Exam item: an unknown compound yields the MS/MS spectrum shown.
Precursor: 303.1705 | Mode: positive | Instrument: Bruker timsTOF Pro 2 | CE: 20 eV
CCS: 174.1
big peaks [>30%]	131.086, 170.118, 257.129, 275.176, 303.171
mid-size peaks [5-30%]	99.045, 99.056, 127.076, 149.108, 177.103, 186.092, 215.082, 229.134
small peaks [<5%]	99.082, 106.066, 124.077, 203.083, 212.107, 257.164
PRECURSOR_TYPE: [M+H]+. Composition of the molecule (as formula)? C17H22N2O3. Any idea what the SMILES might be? CCOC1CC(C(=O)N2CCNC(=O)C2c2ccccc2)C1.
